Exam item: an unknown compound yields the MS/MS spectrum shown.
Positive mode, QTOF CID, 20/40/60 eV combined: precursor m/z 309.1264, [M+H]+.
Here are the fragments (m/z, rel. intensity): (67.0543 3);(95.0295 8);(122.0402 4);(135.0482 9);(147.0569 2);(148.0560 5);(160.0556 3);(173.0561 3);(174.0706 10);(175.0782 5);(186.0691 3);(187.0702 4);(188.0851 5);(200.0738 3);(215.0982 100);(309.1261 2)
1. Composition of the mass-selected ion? C16H14FN6+
2. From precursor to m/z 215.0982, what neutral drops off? C3H2N4
3. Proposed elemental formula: C16H13FN6
4. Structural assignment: N#Cc1ncn(Cc2nn(-c3ccc(F)cc3)c3c2CCC3)n1
